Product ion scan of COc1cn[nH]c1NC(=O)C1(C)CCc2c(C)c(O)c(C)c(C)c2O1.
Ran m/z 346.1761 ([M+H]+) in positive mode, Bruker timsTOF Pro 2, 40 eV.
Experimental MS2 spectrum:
205.123 999
190.099 302
149.097 145
187.112 117
177.128 103
114.067 82
159.117 67
135.081 57
161.097 42
175.076 42
172.089 42
163.112 32
176.084 26
Ion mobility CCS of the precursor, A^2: 182.2
